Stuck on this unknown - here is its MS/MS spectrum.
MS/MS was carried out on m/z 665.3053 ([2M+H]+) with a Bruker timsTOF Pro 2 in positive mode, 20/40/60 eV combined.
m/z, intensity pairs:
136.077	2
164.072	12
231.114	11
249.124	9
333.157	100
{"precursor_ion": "C32H41N8O8+", "formula": "C16H20N4O4", "smiles": "Cc1noc(C2CC(O)CN2C(=O)c2cc(O)nc(C(C)C)c2)n1", "name": "4-[(2R,4R)-4-hydroxy-2-(3-methyl-1,2,4-oxadiazol-5-yl)pyrrolidine-1-carbonyl]-6-(propan-2-yl)pyridin-2-ol"}
